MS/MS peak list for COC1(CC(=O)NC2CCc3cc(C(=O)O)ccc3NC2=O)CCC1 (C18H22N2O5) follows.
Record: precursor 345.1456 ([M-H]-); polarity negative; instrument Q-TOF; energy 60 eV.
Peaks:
# MZ;Intensity
93.0351;0.04
106.0659;0.24
116.0508;0.23
118.0664;1.00
130.0658;0.22
132.0456;0.22
147.0937;0.02
150.0554;0.03
158.0603;0.03
162.0568;0.15
167.0636;0.02
173.0725;0.02
175.0879;0.32
189.1042;0.02
219.0789;0.06
CCS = 188.6
